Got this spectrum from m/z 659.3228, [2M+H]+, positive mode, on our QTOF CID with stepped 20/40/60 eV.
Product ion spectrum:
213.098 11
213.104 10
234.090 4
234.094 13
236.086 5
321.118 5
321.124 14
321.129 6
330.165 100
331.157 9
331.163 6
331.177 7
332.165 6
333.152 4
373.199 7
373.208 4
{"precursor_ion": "C36H47N6O2S2+", "formula": "C18H23N3OS", "smiles": "S1CCCN(C(=O)c2ccc(Cn3nc(C)cc3C)cc2)CC1"}
